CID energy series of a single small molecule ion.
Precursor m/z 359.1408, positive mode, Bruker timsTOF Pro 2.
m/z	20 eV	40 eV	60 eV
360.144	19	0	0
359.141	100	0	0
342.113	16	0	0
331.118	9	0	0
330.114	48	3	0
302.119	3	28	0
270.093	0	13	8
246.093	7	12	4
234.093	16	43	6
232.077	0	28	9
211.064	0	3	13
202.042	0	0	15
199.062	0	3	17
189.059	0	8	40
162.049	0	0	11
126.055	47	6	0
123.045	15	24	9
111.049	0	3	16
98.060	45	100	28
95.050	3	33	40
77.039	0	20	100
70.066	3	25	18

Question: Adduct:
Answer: [M+H]+
Question: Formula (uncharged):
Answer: C19H19FN2O4
Question: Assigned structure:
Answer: O=C(Nc1ccc(Oc2ccccc2OC)c(F)c1)C1CCC(=O)NC1
